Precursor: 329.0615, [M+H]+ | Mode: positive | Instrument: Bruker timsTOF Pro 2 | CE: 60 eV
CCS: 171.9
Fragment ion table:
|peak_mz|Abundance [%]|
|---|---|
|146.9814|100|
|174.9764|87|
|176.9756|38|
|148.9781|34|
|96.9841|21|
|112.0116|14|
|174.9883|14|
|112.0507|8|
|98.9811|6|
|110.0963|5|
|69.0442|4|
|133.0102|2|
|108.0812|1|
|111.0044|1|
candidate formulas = C13H11ClF2N4O2 (+1.1 ppm), C8H16F3O8P (+2.2 ppm), C9H4F4N10 (-4.4 ppm), C11H15F3N2O2S2 (+4.6 ppm), C13H16ClF3O2S (+9.3 ppm); 101 CHNOPSFCl formulas within 10 ppm
formula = C13H11ClF2N4O2
smiles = c1(F)c(C(=O)N2CCn3c(nn(C)c3=O)C2)ccc(F)c1Cl
name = 7-(3-chloro-2,4-difluorobenzoyl)-2-methyl-2H,3H,5H,6H,7H,8H-[1,2,4]triazolo[4,3-a]pyrazin-3-one
